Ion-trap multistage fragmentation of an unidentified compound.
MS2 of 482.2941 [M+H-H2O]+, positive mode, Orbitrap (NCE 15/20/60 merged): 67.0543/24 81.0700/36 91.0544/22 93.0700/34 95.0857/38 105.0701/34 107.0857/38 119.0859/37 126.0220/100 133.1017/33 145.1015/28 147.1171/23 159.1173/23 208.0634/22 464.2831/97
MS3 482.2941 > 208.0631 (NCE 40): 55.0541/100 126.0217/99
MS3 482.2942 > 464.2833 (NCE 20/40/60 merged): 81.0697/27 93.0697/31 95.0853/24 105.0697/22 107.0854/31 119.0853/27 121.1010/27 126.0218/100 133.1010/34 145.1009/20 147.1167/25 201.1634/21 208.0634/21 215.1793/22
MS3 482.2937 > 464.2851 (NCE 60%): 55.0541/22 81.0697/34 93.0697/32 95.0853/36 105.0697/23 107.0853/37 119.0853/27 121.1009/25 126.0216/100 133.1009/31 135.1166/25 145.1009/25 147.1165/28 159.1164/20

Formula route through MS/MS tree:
C26H44NO5S+ -(C19H30O)-> C7H14NO4S+
C26H44NO5S+ -(H2O)-> C26H42NO4S+
C26H44NO5S+ -(H2O)-> C26H42NO4S+
Q: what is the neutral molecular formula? C26H45NO6S
What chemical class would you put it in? Bile acids, alcohols and derivatives
Pathway/superclass/class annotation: Terpenoids > Steroids > Cholane steroids
Structure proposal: CC(CCC(=O)NCCS(=O)(=O)O)C1CCC2C3C(O)CC4CC(O)CCC4(C)C3CCC12C
Anyone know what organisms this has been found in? Homo sapiens
